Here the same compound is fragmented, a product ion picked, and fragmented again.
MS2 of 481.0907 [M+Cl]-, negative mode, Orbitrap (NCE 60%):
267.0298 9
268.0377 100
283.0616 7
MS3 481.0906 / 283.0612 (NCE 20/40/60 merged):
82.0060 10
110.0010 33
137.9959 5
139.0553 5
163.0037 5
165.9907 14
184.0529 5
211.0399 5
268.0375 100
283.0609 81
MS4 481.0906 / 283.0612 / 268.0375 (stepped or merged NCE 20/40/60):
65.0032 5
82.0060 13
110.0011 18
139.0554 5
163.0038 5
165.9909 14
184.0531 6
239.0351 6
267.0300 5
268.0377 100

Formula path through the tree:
C22H22ClO10-, minus C6H11ClO5 gives C16H11O5-, minus CH3 gives C15H8O5-
Neutral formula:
C22H22O10
Annotated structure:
COc1c(OC2OC(CO)C(O)C(O)C2O)cc2oc(-c3ccccc3)cc(=O)c2c1O
Can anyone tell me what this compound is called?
Oroxylin 7-O-glucoside
